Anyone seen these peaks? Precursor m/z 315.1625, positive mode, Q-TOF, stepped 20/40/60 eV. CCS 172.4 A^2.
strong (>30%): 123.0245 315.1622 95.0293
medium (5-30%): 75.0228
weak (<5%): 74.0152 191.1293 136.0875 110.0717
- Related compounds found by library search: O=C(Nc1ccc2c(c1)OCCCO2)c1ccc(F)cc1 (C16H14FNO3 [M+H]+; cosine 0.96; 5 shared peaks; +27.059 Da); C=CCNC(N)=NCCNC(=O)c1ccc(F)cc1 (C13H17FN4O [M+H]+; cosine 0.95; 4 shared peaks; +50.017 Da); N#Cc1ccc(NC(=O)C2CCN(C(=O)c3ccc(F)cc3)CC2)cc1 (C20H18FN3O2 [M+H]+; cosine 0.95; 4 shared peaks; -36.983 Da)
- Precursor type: [M+H]+
- Give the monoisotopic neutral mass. 314.1543
- Which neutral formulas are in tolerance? C14H20F2N4O2 (-0.7 ppm), C17H19FN4O (+3.0 ppm), C11H21F3N4O3 (-4.3 ppm), C9H23FN6O3S (+5.0 ppm), C14H29ClFO2P (-8.1 ppm); 35 CHNOPSFCl formulas within 10 ppm
- Proposed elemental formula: C17H19FN4O
- Assign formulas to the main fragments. 191.1293 C10H15N4+; 123.0245 C7H4FO+; 95.0293 C6H4F+; 75.0228 C6H3+
- Groups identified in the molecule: amide, benzene ring, piperidine, aryl fluoride
- Structural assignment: O=C(c1cccc(F)c1)N1CCC(c2n[nH]c(C3CC3)n2)CC1
